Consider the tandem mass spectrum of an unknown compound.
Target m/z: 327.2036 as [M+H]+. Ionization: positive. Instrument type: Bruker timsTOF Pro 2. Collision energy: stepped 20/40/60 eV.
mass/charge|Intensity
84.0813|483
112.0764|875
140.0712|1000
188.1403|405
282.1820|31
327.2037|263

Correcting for [M+H]+, the parent compound comes out at 327.2036 - 1.0073 = 326.1963 Da.
Mass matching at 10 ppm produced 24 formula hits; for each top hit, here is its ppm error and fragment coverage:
C15H26N4O4 +2.8 ppm, 100%
C13H23FN8O -4.8 ppm, 85%
C20H26N2O2 -9.5 ppm, 85%
m/z 188.1403 -> C8H18N3O2+ (from C15H26N4O4); no match within C20H26N2O2.
C15H26N4O4 (+2.8 ppm, RDBE 5) gives the best fit to the product ions.
Annotated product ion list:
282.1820 C14H24N3O3+, loss of formamide (or NH3 + CO) (CH3NO)
188.1403 C8H18N3O2+, loss of C7H9NO2
140.0712 C7H10NO2+, loss of C8H17N3O2
112.0764 C6H10NO+, loss of C9H17N3O3
84.0813 C5H10N+, loss of C10H17N3O4; tetrahydropyridinium (piperidine type)
In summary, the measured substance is CN(CC(N)=O)CC1CN(C(=O)CN2CCCCC2=O)CCO1, of composition C15H26N4O4.
